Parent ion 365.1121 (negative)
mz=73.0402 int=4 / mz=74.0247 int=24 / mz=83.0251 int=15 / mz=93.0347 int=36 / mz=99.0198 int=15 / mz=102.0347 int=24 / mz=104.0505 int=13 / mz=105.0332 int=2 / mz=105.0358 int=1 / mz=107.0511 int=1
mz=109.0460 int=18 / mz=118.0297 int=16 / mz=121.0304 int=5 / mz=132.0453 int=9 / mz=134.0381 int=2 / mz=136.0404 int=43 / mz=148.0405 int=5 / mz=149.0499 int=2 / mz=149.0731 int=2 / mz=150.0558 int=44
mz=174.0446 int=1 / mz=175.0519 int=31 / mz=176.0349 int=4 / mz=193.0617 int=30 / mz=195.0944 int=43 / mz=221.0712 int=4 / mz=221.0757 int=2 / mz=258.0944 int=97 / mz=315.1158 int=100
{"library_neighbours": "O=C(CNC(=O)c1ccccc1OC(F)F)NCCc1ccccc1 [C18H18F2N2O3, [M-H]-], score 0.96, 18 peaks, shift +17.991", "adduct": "[M-H]-", "candidate_formulas": "C10H19ClF4N6O2 (-0.1 ppm), C18H17F3N2O3 (+0.7 ppm), C20H21ClF2O2 (-1.2 ppm), C13H26ClF2O5P (+5.3 ppm), C10H19ClN8O5 (+7.3 ppm); 117 CHNOPSFCl formulas within 10 ppm", "formula": "C18H17F3N2O3", "fragments": "315.1158 C17H16FN2O3-; 195.0944 C10H12FN2O-; 193.0617 C9H9N2O3-; 175.0519 C9H7N2O2-; 150.0558 C8H8NO2-; 136.0404 C7H6NO2-; 102.0347 C7H4N-; 93.0347 C6H5O-", "rdbe": "10", "smiles": "c1cccc(OC(F)F)c1C(=O)NCC(=O)NCCc1ccc(F)cc1", "instrument": "Bruker timsTOF Pro 2", "collision_energy": "40 eV", "ccs": "179.9"}
